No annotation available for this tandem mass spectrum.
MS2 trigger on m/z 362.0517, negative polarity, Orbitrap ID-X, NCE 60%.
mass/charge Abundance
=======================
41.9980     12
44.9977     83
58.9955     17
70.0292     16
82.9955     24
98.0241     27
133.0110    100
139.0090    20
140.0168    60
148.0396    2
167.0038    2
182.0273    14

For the [M+HCOO]- case the neutral comes to 362.0517 - 44.9982 = 317.0535 Da.
Even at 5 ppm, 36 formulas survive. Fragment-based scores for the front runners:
C11H16ClN5S2 -0.2 ppm, 100%
C16H15NO2S2 -2.9 ppm, 100%
C14H9F2N5S -3.7 ppm, 100%
C13H17Cl2N3S +4.6 ppm, 100%
C14H14F3NS2 +4.8 ppm, 100%
Equal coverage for C16H15NO2S2 and C11H16ClN5S2 in the MS/MS; the formula we report is C16H15NO2S2 (-2.9 ppm, RDBE 10).
My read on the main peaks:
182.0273 C8H8NO2S-, loss of C9H8O2S
140.0168 C6H6NOS-, loss of C11H10O3S
139.0090 C6H5NOS-, loss of C11H11O3S
133.0110 C8H5S-, loss of C9H11NO4S
98.0241 C4H4NO2-, loss of C13H12O2S2
82.9955 C4H3S-, loss of C13H13NO4S
70.0292 C3H4NO-, loss of C14H12O3S2
41.9980 CNO-, loss of C16H16O3S2; cyanate
ID: c12ccccc1cc(C(C)(O)CNC(=O)c1ccsc1)s2  FORMULA: C16H15NO2S2
Stereo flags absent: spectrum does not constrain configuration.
